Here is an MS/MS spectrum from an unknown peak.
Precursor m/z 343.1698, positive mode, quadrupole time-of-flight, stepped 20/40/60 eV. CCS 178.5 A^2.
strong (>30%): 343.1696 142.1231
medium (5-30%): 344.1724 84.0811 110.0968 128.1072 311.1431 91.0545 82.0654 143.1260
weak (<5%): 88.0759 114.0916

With [M+H]+ as the ion type, we get M = 343.1698 - 1.0073 = 342.1625.
Taking C16H26N2O4S from the 54 candidates at 10 ppm (+3.5 ppm error, RDBE 5).
MS2 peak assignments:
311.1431 C15H23N2O3S+, loss of methanol (CH4O)
142.1231 C8H16NO+, loss of C8H11NO3S
128.1072 C7H14NO+, loss of C9H13NO3S
110.0968 C7H12N+, loss of C9H15NO4S
91.0545 C7H7+, loss of C9H20N2O4S
84.0811 C5H10N+, loss of C11H17NO4S
82.0654 C5H8N+, loss of C11H19NO4S
For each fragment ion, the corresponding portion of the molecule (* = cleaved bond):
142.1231 *CC1CCCN1CCOC
128.1072 *C1CCCN1CCOC
110.0968 *CCN1CCCC1C*
91.0545 *c1ccc(C)cc1*
The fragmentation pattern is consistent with COCCN1CCCC1CNS(=O)(=O)c1cc(C)ccc1OC, formula C16H26N2O4S.
